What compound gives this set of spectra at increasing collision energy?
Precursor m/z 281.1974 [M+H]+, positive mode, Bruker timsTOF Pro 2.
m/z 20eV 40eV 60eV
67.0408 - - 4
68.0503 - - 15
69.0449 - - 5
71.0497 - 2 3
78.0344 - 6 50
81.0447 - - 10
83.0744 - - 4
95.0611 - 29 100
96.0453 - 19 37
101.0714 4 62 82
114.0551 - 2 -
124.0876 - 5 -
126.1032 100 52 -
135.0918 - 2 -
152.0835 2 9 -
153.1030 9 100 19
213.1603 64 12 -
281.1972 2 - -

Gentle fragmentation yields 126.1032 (C6H12N3+) as the main ion, while stronger fragmentation makes 95.0611 (C5H7N2+) the main ion.
1. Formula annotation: C14H24N4O2
2. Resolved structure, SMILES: CC(C)OC1CC(NC(=O)N(C)CCn2cccn2)C1
3. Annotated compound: 1-methyl-1-[2-(1H-pyrazol-1-yl)ethyl]-3-[(1s,3s)-3-(propan-2-yloxy)cyclobutyl]urea
